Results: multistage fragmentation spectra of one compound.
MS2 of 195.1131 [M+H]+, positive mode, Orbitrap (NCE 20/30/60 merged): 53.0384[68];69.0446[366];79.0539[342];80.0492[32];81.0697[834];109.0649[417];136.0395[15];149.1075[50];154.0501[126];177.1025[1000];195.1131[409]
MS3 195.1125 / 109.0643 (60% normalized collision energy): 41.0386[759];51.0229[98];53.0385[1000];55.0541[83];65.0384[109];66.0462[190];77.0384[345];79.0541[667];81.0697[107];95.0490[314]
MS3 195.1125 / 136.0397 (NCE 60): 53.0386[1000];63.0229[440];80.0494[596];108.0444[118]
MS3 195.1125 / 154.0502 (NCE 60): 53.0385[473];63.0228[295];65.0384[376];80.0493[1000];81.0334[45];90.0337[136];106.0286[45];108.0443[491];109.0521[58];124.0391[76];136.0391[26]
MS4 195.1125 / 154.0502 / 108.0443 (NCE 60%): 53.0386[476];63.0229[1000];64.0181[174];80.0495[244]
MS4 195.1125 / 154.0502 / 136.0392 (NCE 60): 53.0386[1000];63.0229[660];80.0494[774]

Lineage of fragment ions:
C10H15N2O2+, minus C3H6N2O gives C7H9O+
C10H15N2O2+, minus C3H9N gives C7H6NO2+
- Composition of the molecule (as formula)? C10H14N2O2
- Best-matching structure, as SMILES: C1CCC(C(=O)O)C(n2cccn2)C1
